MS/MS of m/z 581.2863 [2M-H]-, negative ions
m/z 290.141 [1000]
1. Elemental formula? C16H21NO4
2. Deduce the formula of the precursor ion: C32H41N2O8-
3. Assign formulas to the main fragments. 290.141 C16H20NO4-
4. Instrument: Bruker timsTOF Pro 2
5. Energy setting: 20 eV
6. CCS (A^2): 241.4
